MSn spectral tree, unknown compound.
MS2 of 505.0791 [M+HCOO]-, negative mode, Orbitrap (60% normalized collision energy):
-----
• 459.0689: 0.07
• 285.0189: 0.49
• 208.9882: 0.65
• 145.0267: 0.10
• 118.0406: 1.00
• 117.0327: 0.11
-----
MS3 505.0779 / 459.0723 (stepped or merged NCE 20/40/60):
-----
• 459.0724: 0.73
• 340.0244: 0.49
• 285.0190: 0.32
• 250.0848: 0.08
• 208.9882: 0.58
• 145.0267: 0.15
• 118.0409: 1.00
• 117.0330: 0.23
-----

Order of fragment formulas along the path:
C22H16F3N4O5S-, minus CH2O2 gives C21H14F3N4O3S-
1. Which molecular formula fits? C21H15F3N4O3S
2. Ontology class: Benzene and substituted derivatives / Trifluoromethylbenzenes
3. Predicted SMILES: n1cc2cc(C(=O)NCc3ccc(S(=O)(=O)c4cccc(C(F)(F)F)c4)cc3)cnc2[nH]1
